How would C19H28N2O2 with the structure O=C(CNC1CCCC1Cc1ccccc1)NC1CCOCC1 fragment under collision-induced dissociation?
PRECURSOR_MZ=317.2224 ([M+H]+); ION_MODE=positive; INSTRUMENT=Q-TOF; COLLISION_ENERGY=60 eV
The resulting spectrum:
strong (>30%): 91.0545 [C7H7+]
medium (5-30%): 85.0651 [C5H9O+] 115.0546 [C9H7+] 117.0705 [C9H9+]
weak (<5%): 65.0389 [C5H5+] 67.0546 [C5H7+] 79.0542 [C6H7+] 81.0702 [C6H9+] 102.0918 [C5H12NO+] 129.0700 [C10H9+]
